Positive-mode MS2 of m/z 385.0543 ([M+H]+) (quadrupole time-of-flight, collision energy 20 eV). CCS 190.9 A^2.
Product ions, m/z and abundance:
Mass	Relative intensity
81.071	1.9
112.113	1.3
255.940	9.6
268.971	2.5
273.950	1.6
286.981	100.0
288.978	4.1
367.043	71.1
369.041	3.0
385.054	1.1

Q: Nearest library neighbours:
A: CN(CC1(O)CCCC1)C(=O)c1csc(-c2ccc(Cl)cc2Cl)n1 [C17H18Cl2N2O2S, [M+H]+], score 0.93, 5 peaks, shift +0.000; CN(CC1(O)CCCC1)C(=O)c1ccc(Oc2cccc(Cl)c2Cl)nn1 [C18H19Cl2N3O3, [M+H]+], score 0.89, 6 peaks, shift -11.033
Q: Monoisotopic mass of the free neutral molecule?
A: 384.0466
Q: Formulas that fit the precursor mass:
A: C17H18Cl2N2O2S (+1.1 ppm), C21H9FN4OS (-2.8 ppm), C16H12F3N2O4P (-4.3 ppm); 218 CHNOPSFCl formulas within 10 ppm
Q: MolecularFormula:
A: C17H18Cl2N2O2S
Q: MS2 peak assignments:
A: 367.043 C17H17Cl2N2OS+; 286.981 C11H9Cl2N2OS+; 255.940 C10H4Cl2NOS+
Q: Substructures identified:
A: amide; alcohol; benzene ring; thiazole; aryl chloride
Q: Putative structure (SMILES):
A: C1(O)(CN(C)C(=O)c2csc(-c3ccc(Cl)c(Cl)c3)n2)CCCC1
